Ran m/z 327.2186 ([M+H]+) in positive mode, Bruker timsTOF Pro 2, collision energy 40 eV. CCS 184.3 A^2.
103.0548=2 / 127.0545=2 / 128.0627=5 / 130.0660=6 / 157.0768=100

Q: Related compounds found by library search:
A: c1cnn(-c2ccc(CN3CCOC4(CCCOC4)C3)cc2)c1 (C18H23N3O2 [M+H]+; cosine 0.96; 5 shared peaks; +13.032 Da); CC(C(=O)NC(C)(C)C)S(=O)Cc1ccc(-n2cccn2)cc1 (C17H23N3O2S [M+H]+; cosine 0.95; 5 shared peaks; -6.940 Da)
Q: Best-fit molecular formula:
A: C19H26N4O
Q: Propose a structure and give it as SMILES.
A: N1(Cc2ccc(-n3cccn3)cc2)CCC(N2CCOCC2)C1C
Q: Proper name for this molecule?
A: 4-[(2R,3R)-2-methyl-1-{[4-(1H-pyrazol-1-yl)phenyl]methyl}pyrrolidin-3-yl]morpholine
